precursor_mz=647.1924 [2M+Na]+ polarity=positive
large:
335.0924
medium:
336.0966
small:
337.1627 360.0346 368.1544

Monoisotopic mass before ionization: 312.1023. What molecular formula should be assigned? C16H13FN4O2. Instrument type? Bruker timsTOF Pro 2. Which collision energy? 20/40/60 eV combined. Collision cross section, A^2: 237.0.
